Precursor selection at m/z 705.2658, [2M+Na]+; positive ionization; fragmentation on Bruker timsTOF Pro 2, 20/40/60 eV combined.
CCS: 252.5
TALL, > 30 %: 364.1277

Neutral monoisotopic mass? 341.1376. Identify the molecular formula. C18H19N3O4.
